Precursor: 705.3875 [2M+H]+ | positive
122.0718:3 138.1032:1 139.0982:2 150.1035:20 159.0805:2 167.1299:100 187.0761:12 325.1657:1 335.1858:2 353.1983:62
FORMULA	C20H24N4O2
FRAGMENTS	353.1983 C20H25N4O2+; 167.1299 C8H15N4+; 150.1035 C8H12N3+
SMILES	Cn1c(CNC(=O)C2CC23CCOc2ccccc23)nnc1C1CCC1
INSTRUMENT	Bruker timsTOF Pro 2
COLLISION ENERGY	60 eV
CCS	242.1
